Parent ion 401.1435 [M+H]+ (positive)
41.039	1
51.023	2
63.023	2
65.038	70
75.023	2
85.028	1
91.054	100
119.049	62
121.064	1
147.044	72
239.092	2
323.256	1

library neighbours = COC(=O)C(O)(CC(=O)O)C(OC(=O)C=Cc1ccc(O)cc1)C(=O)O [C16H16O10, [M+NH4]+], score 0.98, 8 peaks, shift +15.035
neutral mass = 400.1369
formula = C18H24O10
fragments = 147.044 C9H7O2+; 119.049 C8H7O+; 91.054 C7H7+; 65.038 C5H5+
rdbe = 7
smiles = O=C(C=Cc1ccc(O)cc1)OCC(O)COC1OC(CO)C(O)C(O)C1O
name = Regaloside A
main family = Liliaceae
instrument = Orbitrap ID-X, MSn scans merged into one pseudo-MS2
collision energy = NCE 20/30/40/60 merged
